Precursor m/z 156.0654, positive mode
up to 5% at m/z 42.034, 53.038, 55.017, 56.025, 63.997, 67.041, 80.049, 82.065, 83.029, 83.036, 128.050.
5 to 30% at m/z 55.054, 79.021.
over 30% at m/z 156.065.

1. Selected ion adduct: [M+H]+
2. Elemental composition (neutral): C7H9NO3
3. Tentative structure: CCCc1coc(C(=O)O)n1
4. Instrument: Orbitrap ID-X
5. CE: NCE 20/45/60 merged
